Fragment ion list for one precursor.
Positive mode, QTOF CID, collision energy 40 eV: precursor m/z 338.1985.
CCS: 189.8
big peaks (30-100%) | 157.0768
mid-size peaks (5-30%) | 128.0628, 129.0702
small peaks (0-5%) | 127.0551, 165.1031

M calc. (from [M+H]+): 338.1985 - 1.0073 = 337.1912 Da
22 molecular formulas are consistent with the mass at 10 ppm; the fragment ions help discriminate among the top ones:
C16H24FN5O2 -0.5 ppm, 100%
C17H28N3O2P -2.0 ppm, 100%
C19H23N5O +2.9 ppm, 100%
C16H27N5OS -7.1 ppm, 100%
Result: C19H23N5O (+2.9 ppm, RDBE 11). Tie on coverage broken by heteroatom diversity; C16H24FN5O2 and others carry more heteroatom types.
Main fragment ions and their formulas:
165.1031 C9H13N2O+, loss of C10H11N3
157.0768 C10H9N2+, loss of C9H15N3O
Here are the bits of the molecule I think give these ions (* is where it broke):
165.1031 *C(=O)c1cn(CC)nc1C(C)C
157.0768 *Cc1ccc(-c2ccn[nH]2)cc1
Output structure c1cc(CNC(=O)c2cn(CC)nc2C(C)C)ccc1-c1ccn[nH]1, formula C19H23N5O.
